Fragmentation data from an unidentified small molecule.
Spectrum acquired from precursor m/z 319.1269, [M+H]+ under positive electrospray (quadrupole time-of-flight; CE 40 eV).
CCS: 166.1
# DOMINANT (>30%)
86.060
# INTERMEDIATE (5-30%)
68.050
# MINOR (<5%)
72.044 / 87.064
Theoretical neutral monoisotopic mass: 318.1191. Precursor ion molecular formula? C14H18F3N2O3+. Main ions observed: 86.060 C4H8NO+, 68.050 C4H6N+. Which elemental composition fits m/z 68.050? C4H6N+. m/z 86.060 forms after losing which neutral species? C10H10F3NO2. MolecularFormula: C14H17F3N2O3. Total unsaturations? 6. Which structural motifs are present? amide; alcohol; secondary amine; benzene ring; pyrrolidine; trifluoromethyl. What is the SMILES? c1(OCCNC(=O)C2CC(O)CN2)ccc(C(F)(F)F)cc1.
